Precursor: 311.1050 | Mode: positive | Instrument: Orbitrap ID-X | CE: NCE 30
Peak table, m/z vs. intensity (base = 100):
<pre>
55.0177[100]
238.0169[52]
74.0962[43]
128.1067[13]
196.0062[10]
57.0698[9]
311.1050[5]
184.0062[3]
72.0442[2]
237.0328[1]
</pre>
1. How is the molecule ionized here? [M+H]+
2. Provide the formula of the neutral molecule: C14H18N2O4S
3. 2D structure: CC(C)CNC(=O)CCN1C(=O)c2ccccc2S1(=O)=O
